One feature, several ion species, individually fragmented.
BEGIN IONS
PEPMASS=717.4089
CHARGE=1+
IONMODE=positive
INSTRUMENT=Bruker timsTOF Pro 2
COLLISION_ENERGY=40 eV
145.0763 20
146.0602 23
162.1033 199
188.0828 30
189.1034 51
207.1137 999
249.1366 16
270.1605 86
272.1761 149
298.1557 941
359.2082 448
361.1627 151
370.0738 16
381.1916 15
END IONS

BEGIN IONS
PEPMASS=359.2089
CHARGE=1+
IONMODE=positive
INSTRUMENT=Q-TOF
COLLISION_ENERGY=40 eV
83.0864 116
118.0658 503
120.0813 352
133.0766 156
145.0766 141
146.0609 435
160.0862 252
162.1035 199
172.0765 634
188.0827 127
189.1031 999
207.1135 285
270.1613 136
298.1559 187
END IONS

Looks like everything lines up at 358.2008 from 717.4089 as [2M+H]+, 358.2016 from 359.2089 as [M+H]+ neutral.
formula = C19H26N4O3
fragments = from the [M+H]+ precursor, 189.1031 C11H13N2O+, 172.0765 C11H10NO+, 146.0609 C9H8NO+, 120.0813 C8H10N+, 118.0658 C8H8N+
smiles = C1CCCC(c2nc(CNc3cccc(C(=O)NCCO)c3C)no2)C1
